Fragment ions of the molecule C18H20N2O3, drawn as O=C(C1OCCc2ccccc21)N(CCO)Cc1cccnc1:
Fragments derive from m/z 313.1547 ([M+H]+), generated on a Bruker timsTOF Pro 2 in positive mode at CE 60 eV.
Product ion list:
[79.055,13%] <C6H7+>
[92.050,24%] <C6H6N+>
[93.058,100%] <C6H7N+>
[103.055,21%] <C8H7+>
[105.071,38%] <C8H9+>
[115.055,15%] <C9H7+>
[121.077,17%] <C7H9N2+>
[133.065,30%] <C9H9O+>
Collision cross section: 174.4
